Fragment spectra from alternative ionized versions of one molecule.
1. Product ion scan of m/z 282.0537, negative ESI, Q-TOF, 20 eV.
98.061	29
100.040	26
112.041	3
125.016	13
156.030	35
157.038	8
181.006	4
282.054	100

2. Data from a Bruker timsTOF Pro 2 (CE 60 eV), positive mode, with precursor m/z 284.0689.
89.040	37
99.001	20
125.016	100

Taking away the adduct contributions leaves 283.0610 from 282.0537 as [M-H]-; 283.0616 from 284.0689 as [M+H]+.
Q: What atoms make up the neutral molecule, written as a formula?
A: C13H14ClNO4
Q: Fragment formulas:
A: from the [M+H]+ precursor, 125.016 C7H6Cl+, 89.040 C7H5+
Q: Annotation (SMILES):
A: O=C(COCc1ccccc1Cl)NC1(C(=O)O)CC1
